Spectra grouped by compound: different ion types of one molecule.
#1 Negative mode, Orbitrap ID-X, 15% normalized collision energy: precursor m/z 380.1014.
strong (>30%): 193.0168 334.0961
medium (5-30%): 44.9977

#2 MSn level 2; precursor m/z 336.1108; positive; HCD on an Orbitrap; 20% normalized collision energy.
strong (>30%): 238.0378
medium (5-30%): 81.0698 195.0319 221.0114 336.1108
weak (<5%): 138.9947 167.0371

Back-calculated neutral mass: 335.1032 from 380.1014 as [M+HCOO]-; 335.1035 from 336.1108 as [M+H]+.
1. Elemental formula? C16H18ClN3O3
2. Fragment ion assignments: from the [M+HCOO]- precursor, 334.0961 C16H17ClN3O3-, 193.0168 C9H6ClN2O-
3. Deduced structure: O=C(Nc1cc(-c2cccc(Cl)c2)on1)NC1CCC(O)CC1
